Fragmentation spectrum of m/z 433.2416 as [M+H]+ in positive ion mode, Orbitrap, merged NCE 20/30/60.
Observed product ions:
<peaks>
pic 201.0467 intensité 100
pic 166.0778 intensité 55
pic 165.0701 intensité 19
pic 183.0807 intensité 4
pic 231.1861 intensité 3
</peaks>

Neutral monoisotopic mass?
432.2332
Proposed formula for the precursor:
C28H34ClN2+
Fragment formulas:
201.0467 C13H10Cl+; 166.0778 C13H10+; 165.0701 C13H9+
m/z 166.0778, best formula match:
C13H10+
Going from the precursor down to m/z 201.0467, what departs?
C15H24N2
Identify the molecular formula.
C28H33ClN2
Double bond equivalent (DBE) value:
13
Class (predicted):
Diphenylmethanes
Substructures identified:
tertiary amine, benzene ring, piperazine, aryl chloride
Please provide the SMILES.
CC(C)(C)c1ccc(CN2CCN(C(c3ccccc3)c3ccc(Cl)cc3)CC2)cc1
Name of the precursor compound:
Buclizine
